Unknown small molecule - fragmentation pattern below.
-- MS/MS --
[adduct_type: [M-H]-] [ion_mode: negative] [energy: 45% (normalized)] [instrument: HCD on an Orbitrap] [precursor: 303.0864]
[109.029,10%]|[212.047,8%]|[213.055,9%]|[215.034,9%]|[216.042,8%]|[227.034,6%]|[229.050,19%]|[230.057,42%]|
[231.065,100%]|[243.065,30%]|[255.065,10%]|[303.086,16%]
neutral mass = 304.0947
precursor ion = C16H15O6-
fragments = 243.065 C14H11O4-; 231.065 C13H11O4-; 230.057 C13H10O4-
formula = C16H16O6
rdbe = 9
class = Ethers
np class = Shikimates and Phenylpropanoids / Isoflavonoids
groups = phenol; alcohol; benzene ring
smiles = OCC1(O)COc2cc(O)ccc2-c2cc(O)c(O)cc2C1
name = (R)-7-(Hydroxymethyl)-7,8-dihydro-6H-dibenzo[b,d]oxocine-3,7,10,11-tetraol
